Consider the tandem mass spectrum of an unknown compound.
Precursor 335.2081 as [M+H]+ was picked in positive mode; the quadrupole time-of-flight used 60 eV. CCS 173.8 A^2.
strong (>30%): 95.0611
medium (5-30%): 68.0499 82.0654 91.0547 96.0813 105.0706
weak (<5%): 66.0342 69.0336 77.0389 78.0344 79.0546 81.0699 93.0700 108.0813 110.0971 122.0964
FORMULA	C17H26N4O3
SMILES	Cc1ccnn1CC(=O)N1CCC(CC2OCCC2C(N)=O)CC1
